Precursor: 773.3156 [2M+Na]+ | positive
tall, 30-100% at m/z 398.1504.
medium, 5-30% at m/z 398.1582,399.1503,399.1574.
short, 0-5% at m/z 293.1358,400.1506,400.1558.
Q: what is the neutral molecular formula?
C19H25N3O3S
Instrument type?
Bruker timsTOF Pro 2
CE:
40 eV
Collision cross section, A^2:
264.1
